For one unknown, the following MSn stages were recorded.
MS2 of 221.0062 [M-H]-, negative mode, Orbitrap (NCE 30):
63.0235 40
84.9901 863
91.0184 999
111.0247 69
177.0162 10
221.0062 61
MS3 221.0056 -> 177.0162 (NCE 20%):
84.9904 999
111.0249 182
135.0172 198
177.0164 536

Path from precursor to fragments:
C8H4F3O4- -(CO2)-> C7H4F3O2-
Elemental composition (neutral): C8H5F3O4
Structure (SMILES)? O=C(O)c1cc(O)cc(OC(F)(F)F)c1
Name: 3-hydroxy-5-(trifluoromethoxy)benzoic acid
